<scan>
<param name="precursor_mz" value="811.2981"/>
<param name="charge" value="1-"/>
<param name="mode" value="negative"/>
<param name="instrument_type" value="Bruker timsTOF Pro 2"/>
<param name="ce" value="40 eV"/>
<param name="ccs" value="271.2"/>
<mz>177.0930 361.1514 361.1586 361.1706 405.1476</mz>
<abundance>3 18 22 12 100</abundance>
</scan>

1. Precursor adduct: [2M-H]-
2. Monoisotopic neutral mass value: 406.1529
3. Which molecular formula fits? C23H22N2O5
4. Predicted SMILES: COc1cc2c(cc1OC)C(CC(=O)O)N(C(=O)c1cccc3cccnc13)CC2
5. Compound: 2-[6,7-dimethoxy-2-(quinoline-8-carbonyl)-1,2,3,4-tetrahydroisoquinolin-1-yl]acetic acid
